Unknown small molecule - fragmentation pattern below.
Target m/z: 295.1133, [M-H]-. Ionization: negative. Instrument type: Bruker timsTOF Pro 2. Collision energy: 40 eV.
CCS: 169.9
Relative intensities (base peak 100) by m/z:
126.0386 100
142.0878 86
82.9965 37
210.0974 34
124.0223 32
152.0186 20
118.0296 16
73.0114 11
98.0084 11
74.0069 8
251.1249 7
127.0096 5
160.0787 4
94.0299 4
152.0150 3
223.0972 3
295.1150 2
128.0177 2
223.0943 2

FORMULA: C14H20N2O3S
SMILES: Cc1nc(CCC(=O)N2CCC(CC(=O)O)CC2)cs1
